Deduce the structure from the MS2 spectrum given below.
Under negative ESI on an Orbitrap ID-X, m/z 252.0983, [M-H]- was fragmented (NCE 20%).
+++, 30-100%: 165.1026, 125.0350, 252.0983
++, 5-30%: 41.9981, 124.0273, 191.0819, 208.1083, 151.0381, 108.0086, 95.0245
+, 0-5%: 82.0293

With [M-H]- as the ion type, we get M = 252.0983 + 1.0073 = 253.1056.
My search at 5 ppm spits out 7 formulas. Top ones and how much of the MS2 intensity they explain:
C6H16ClN7O2 +0.7 ppm, 12%
C9H17F2N3OS -1.8 ppm, 53%
C11H15N3O4 -2.7 ppm, 100%
C11H18ClF2NO +4.3 ppm, 12%
Result: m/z 125.0350 explained (C5H5N2O2-, C11H15N3O4); not explained (C9H17F2N3OS).
Highest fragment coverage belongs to C11H15N3O4, which deviates by -2.7 ppm and has RDBE 6.
Interpretation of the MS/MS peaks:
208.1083 C10H14N3O2-, loss of carbon dioxide (CO2)
191.0819 C10H11N2O2-, loss of CH3NO2
151.0381 C6H5N3O2-, loss of C5H9O2
125.0350 C5H5N2O2-, loss of C6H9NO2
124.0273 C5H4N2O2-, loss of C6H10NO2
108.0086 C5H2NO2-, loss of C6H12N2O2
95.0245 C4H3N2O-, loss of C7H11NO3
41.9981 CNO-, loss of C10H14N2O3; cyanate
Substructure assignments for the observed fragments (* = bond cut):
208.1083 *C(CC(C)C)NC(=O)c1ccc(=O)[nH]n1
151.0381 *C(*)NC(=O)c1ccc(=O)[nH]n1
125.0350 *C(=O)c1ccc(=O)[nH]n1
124.0273 *C(=O)c1ccc(=O)[nH]n1
Assigned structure C(=O)(O)C(CC(C)C)NC(=O)c1ccc(=O)[nH]n1; molecular formula C11H15N3O4.
